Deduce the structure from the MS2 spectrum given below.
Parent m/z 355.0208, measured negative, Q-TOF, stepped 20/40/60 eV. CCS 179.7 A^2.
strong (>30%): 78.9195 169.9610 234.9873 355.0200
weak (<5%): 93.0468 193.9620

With [M-H]- as the ion type, we get M = 355.0208 + 1.0073 = 356.0281.
Allowing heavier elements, C16H13BrN4O fits at +2.3 ppm (RDBE 12).
Main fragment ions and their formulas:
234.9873 C10H8BrN2-, loss of C6H4N2O
93.0468 C5H5N2-, loss of C11H7BrN2O
78.9195 Br-, loss of C16H12N4O; bromide
Best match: Cc1c(C(=O)Nc2cccnc2)cnn1-c1ccc(Br)cc1 [C16H13BrN4O]
Be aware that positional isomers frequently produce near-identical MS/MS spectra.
